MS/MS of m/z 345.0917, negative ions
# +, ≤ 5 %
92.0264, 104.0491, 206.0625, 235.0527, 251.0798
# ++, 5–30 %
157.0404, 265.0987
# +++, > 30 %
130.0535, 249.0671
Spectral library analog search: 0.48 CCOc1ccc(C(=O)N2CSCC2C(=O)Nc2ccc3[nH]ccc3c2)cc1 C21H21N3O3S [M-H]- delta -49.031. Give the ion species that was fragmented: [M-H]-. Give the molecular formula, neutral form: C17H18N2O4S. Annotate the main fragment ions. 265.0987 C16H13N2O2-; 249.0671 C15H9N2O2-; 130.0535 C8H6N2-. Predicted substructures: amide, methoxy, aniline nitrogen, sulfonamide, benzene ring. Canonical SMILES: COc1ccc(C(=O)Nc2cccc3c2CCN3S(C)(=O)=O)cc1. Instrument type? Bruker timsTOF Pro 2. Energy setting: 60 eV. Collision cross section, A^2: 205.1.
